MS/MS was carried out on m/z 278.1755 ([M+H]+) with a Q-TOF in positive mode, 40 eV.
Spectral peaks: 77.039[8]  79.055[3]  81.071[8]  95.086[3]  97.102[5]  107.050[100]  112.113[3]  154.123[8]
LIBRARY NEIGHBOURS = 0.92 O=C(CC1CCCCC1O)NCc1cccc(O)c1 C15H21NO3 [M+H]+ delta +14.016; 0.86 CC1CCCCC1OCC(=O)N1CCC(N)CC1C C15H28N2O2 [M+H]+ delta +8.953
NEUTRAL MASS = 277.1678
FORMULA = C16H23NO3
PRECURSOR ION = C16H24NO3+
FRAGMENTS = 154.123 C9H16NO+; 107.050 C7H7O+; 97.102 C7H13+; 95.086 C7H11+; 81.071 C6H9+; 77.039 C6H5+
GROUPS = amide, phenol, alcohol, benzene ring
SMILES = CN(Cc1ccc(O)cc1)C(=O)CC1CCCCC1O
